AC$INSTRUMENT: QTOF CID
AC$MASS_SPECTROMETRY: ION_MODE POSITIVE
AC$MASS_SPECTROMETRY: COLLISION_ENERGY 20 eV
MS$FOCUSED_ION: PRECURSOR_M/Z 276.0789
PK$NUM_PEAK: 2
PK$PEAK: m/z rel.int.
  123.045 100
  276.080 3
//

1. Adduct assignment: [M+H-CH3OH]+
2. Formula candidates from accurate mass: C16H18ClNO3 (+1.0 ppm), C11H19Cl2N5O (+3.8 ppm), C14H17N3O3S (-4.0 ppm), C10H13N9OS (+4.8 ppm), C17H13N3O3 (+7.0 ppm); 48 CHNOPSFCl formulas within 10 ppm
3. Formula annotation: C16H18ClNO3
4. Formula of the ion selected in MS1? C15H15ClNO2+
5. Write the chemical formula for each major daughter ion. 123.045 C7H7O2+
6. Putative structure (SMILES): COC(CNC(=O)c1c(C)coc1C)c1ccc(Cl)cc1
